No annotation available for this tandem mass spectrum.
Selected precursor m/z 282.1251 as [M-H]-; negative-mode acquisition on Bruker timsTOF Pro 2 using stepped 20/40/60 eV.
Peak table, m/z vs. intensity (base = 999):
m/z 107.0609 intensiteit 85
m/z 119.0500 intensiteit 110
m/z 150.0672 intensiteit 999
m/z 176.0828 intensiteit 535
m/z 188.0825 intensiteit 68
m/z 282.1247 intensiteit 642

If [M-H]- is correct, the neutral compound is 282.1251 + 1.0073 = 283.1324 Da.
Mass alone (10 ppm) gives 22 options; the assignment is C16H17N3O2, error +1.1 ppm, RDBE 10.
Sub-formulas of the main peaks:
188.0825 C10H10N3O-, loss of C6H6O
176.0828 C9H10N3O-, loss of C7H6O
150.0672 C7H8N3O-, loss of C9H8O
119.0500 C8H7O-, loss of C8H9N3O
107.0609 C6H7N2-, loss of C10H9NO2
Here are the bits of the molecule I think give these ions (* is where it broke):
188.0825 *CC(*)CNC(=O)c1cc(C2CC2)[nH]n1
176.0828 *C(*)CNC(=O)c1cc(C2CC2)[nH]n1
150.0672 *NC(=O)c1cc(C2CC2)[nH]n1
119.0500 *C1Cc2ccccc2O1
Structure: O=C(NCC1Cc2ccccc2O1)c1cc(C2CC2)[nH]n1 (C16H17N3O2).
